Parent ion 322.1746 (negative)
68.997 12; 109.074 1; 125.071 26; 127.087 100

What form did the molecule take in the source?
[M-H]-
MONOISOTOPIC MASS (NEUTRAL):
323.1821
What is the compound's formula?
C14H24F3N3O2
Functional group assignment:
amide, urea, piperidine, trifluoromethyl
Output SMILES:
CC(C)(C)CC(NC(=O)N1CCC(C(N)=O)CC1)C(F)(F)F
MS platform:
Bruker timsTOF Pro 2
Energy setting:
60 eV
Collision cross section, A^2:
172.1
